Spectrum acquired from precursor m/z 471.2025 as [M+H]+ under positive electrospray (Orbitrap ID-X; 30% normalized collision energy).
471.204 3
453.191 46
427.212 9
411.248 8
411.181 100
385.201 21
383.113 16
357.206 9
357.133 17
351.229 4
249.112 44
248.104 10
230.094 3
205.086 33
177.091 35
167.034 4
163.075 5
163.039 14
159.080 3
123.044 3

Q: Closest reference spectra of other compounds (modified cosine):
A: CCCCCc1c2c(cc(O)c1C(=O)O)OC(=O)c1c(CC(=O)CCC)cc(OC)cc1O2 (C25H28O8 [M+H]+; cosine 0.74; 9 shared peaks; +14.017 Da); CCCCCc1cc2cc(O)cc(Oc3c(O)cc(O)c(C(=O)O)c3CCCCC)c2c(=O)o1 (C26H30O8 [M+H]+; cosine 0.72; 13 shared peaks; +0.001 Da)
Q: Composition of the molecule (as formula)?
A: C26H30O8
Q: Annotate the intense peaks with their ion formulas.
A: 453.191 C26H29O7+; 411.181 C24H27O6+; 385.201 C23H29O5+; 383.113 C21H19O7+; 357.133 C20H21O6+; 249.112 C14H17O4+; 205.086 C12H13O3+; 177.091 C11H13O2+
Q: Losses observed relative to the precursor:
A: H2O (water) to 453.191
Q: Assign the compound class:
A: Phenylpropanoids and polyketides / Depsides and depsidones
Q: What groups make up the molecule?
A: carboxylic acid, lactone, ketone, phenol, benzene ring
Q: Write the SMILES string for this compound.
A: c1c(O)c(C(=O)O)c(CCCCC)c2c1OC(=O)c1c(CC(=O)CCCCC)cc(O)cc1O2
Q: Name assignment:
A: Physodic acid
Q: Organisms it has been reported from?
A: Hypogymnia vittata, Hypogymnia tubulosa, Hypogymnia physodes, Hypogymnia enteromorphoides
